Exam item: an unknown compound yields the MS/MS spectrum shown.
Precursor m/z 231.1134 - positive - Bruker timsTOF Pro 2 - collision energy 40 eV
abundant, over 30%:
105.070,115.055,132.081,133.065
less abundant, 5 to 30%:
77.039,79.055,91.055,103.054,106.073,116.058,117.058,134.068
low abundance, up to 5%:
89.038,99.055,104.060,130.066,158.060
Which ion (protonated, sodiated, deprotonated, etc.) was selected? [M+H-H2O]+. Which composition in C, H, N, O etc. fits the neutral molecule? C13H16N2O3. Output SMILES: CNC(=O)CC(=O)NC1c2ccccc2CC1O.
